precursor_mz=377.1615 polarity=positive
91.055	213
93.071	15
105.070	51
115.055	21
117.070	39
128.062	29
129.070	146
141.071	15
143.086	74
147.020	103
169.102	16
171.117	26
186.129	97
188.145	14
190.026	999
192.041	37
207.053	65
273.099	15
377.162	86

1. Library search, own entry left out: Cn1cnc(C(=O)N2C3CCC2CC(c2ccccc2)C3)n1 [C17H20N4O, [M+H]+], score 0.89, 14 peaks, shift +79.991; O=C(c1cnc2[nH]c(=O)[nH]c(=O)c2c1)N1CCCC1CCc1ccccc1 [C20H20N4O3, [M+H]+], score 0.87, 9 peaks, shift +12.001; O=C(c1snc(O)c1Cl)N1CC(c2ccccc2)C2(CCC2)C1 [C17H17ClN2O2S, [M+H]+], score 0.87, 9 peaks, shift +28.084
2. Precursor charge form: [M+H]+
3. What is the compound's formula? C21H20N4O3
4. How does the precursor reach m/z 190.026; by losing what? C13H17N
5. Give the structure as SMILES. O=C(c1cnc2[nH]c(=O)[nH]c(=O)c2c1)N1C2CCC1CC(c1ccccc1)C2
6. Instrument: Bruker timsTOF Pro 2
7. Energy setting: 40 eV
8. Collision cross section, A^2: 195.3
